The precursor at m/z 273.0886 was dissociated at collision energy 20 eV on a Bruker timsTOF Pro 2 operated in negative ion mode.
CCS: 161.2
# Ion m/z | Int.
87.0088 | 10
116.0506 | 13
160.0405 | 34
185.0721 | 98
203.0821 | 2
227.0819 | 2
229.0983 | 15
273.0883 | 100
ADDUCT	[M-H]-
FORMULA	C14H14N2O4
SMILES	c1(C(=O)N2CCOC(C(=O)O)C2)cc2ccccc2[nH]1
